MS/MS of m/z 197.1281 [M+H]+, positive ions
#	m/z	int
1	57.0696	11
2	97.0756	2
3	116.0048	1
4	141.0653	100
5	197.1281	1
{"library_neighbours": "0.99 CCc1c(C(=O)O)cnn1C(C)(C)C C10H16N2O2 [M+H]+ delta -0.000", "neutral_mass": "196.1212", "candidate_formulas": "C10H16N2O2 (-1.8 ppm), C5H17ClN6 (+2.6 ppm)", "formula": "C10H16N2O2", "precursor_ion": "C10H17N2O2+", "smiles": "Cc1nn(C(C)(C)C)c(C)c1C(=O)O", "instrument": "Orbitrap ID-X", "collision_energy": "NCE 20"}
